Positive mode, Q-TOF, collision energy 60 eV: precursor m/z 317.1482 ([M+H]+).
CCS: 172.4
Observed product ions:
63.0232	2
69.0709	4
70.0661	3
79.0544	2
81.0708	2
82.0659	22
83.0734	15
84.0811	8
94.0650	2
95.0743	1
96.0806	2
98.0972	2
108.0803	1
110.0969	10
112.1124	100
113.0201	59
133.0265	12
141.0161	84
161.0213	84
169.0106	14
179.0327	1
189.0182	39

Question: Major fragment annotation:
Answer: 169.0106 C8H3F2O2+; 161.0213 C7H4F3O+; 133.0265 C6H4F3+; 113.0201 C6H3F2+; 112.1124 C7H14N+; 110.0969 C7H12N+; 83.0734 C5H9N+; 82.0659 C5H8N+
Question: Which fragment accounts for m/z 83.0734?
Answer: C5H9N+
Question: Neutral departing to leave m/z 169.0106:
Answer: C7H17FN2
Question: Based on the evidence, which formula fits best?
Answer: C15H19F3N2O2
Question: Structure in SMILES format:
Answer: CN1CCC(CNC(=O)c2cc(O)ccc2C(F)(F)F)CC1
